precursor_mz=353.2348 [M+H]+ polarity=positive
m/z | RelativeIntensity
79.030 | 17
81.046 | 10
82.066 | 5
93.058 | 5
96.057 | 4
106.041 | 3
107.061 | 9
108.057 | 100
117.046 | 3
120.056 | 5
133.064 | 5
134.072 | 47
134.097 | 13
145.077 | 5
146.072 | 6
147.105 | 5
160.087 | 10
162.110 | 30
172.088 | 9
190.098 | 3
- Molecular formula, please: C21H28N4O
- Elemental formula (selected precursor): C21H29N4O+
- Annotated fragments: 172.088 C10H10N3+; 160.087 C9H10N3+; 134.097 C9H12N+; 134.072 C7H8N3+; 108.057 C5H6N3+; 107.061 C6H7N2+; 81.046 C4H5N2+; 79.030 C4H3N2+
- Best-matching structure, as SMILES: CN(C(=O)C1CCN(c2cnccn2)CC1)c1ccc(C(C)(C)C)cc1
- Instrument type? Bruker timsTOF Pro 2
- CE: 60 eV
- CCS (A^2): 195.1
